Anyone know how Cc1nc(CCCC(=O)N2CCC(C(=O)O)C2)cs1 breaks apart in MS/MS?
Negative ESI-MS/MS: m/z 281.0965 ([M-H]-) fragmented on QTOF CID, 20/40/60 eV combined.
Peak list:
"281.0963","100" "114.0555","66" "237.1068","42" "140.0534","14" "183.0596","7" "74.0060","3" "142.0333","3" "112.0223","3"
